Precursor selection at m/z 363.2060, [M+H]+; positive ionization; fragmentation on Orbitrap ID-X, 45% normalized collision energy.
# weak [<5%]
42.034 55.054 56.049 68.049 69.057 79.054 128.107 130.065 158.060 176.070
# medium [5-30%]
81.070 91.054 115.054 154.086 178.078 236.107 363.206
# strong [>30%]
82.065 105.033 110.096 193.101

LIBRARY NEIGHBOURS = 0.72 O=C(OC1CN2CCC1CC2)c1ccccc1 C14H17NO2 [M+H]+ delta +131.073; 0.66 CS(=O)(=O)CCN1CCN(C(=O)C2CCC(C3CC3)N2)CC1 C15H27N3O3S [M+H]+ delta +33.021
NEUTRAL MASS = 362.1994
CANDIDATE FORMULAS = C15H30N4O4S (-0.1 ppm), C18H27ClN6 (+0.4 ppm), C23H26N2O2 (-1.9 ppm), C16H23FN8O (+2.3 ppm); 21 CHNOPSFCl formulas within 5 ppm
FORMULA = C23H26N2O2
DIAGNOSTIC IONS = 91.054 = benzyl/tropylium
SMILES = O=C(OC1CN2CCC1CC2)N1CCc2ccccc2C1c1ccccc1
NAME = Solifenacin
